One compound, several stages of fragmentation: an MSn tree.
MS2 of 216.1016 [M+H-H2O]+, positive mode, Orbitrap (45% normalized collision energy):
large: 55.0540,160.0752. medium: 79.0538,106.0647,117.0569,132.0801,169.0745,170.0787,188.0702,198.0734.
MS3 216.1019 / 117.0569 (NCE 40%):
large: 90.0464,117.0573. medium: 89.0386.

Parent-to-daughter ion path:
C13H14NO2+, minus C5H7O2 gives C8H7N+
FORMULA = C13H15NO3
SMILES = Cc1ccc(C(=O)O)cc1NC(=O)C1CCC1
